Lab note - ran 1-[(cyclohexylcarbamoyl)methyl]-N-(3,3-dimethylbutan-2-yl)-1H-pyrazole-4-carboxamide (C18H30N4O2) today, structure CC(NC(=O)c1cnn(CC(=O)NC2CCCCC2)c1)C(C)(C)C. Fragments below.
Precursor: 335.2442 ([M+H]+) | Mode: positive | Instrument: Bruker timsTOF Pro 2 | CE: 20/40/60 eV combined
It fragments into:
80.0135 8
107.0249 8
124.0515 56
152.0462 10
169.0729 52
251.1507 16
253.1664 19
335.2448 100
CCS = 198.2
